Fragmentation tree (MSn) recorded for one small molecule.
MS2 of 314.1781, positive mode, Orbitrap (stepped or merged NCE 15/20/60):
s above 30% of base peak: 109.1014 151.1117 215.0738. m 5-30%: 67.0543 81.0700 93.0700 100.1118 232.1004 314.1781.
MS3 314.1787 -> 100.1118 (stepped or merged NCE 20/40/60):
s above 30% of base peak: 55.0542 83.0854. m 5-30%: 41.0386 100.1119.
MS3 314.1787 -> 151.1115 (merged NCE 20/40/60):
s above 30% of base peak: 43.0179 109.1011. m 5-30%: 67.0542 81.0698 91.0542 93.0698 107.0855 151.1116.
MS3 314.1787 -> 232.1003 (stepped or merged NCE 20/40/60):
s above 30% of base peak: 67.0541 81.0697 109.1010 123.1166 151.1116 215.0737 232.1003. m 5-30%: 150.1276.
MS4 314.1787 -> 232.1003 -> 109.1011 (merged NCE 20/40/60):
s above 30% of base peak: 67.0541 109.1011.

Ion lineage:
C16H28NO3S+ -(C10H14O3S)-> C6H14N+
C16H28NO3S+ -(C6H13NO2S)-> C10H15O+
C16H28NO3S+ -(C6H10)-> C10H18NO3S+ -(C2H5NO3S)-> C8H13+
1. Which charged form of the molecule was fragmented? [M+H]+
2. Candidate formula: C16H27NO3S
3. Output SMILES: CC1(C)C2CCC1(CS(=O)(=O)NC1CCCCC1)C(=O)C2
